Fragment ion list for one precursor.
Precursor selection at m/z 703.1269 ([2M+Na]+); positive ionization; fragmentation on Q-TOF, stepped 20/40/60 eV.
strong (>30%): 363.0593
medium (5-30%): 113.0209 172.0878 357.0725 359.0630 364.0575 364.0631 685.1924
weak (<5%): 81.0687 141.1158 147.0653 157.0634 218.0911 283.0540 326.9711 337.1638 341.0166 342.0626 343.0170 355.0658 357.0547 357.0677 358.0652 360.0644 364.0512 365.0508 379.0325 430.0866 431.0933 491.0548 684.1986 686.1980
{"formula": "C15H14F2N2O3S", "smiles": "CC(=O)Nc1cc(S(=O)(=O)N(C)c2ccccc2F)ccc1F", "name": "N-{2-fluoro-5-[(2-fluorophenyl)(methyl)sulfamoyl]phenyl}acetamide"}
